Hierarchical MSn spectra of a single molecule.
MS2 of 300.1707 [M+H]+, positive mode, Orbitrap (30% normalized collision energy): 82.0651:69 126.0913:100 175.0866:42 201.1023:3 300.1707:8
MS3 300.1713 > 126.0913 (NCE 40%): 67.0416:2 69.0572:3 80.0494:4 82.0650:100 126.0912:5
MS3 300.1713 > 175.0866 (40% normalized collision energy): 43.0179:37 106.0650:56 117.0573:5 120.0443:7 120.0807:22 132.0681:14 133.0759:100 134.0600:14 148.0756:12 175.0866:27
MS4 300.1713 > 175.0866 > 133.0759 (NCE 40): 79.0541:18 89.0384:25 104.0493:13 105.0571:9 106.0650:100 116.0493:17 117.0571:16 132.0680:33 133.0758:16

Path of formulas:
C17H22N3O2+ -(C10H10N2O)-> C7H12NO+
C17H22N3O2+ -(C7H11NO)-> C10H11N2O+ -(C2H2O)-> C8H9N2+
formula: C17H21N3O2
smiles: Cc1ncc(-c2ccc(NC(=O)CCC3CCNC3)cc2)o1
